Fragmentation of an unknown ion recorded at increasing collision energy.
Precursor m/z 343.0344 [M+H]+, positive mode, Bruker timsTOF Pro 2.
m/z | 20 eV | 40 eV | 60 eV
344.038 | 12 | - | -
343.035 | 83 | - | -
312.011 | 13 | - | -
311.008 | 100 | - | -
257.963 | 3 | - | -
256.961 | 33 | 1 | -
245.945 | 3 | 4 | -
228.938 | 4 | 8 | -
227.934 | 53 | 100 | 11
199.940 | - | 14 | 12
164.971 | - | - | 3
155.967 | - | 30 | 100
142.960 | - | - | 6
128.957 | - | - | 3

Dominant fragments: 311.008 C13H12ClN2OS2+; 256.961 C9H6ClN2OS2+; 227.934 C8H3ClNOS2+; 199.940 C7H3ClNS2+
Formula: C14H15ClN2O2S2
Give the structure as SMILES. COC1CCN(C(=O)c2csc(-c3ccc(Cl)s3)n2)CC1
